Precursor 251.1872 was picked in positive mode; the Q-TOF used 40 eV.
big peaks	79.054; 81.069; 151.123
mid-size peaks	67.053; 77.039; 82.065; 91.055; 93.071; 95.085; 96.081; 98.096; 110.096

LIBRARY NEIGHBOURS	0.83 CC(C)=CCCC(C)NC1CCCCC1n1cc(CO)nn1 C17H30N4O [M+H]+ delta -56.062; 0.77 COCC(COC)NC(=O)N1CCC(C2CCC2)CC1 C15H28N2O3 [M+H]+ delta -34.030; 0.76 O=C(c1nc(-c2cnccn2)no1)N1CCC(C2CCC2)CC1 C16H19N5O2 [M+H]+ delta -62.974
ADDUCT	[M+H]+
NEUTRAL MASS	250.1794
FORMULA	C13H22N4O
FRAGMENTS	110.096 C7H12N+, 98.096 C6H12N+, 81.069 C6H9+, 79.054 C6H7+, 77.039 C6H5+
SMILES	C=C(C)CNC1CCCCC1n1cc(CO)nn1
